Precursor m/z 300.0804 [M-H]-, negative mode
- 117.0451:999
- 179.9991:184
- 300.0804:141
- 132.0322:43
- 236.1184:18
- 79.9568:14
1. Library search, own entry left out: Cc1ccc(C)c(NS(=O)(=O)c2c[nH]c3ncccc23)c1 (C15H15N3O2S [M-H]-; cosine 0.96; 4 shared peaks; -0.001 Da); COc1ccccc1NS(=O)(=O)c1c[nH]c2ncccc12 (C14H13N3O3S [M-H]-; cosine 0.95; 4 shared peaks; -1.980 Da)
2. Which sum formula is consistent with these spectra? C15H15N3O2S
3. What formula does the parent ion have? C15H14N3O2S-
4. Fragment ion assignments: 179.9991 C7H4N2O2S-, 117.0451 C7H5N2-
5. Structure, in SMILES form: CCc1cccc(NS(=O)(=O)c2c[nH]c3ncccc23)c1
6. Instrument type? Orbitrap ID-X
7. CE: NCE 30
